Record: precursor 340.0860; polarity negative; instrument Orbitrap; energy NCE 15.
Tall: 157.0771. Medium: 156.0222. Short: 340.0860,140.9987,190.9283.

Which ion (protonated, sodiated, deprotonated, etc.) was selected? [M-H]-
Monoisotopic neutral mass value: 341.0931
What's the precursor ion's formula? C18H15ClN3O2-
Fragment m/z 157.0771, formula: C10H9N2-
Best-fit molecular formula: C18H16ClN3O2
Substructure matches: methoxy, urea, benzene ring, pyridine, aryl chloride
Elucidated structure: COc1ccc(Cl)cc1NC(=O)Nc1cc(C)nc2ccccc12
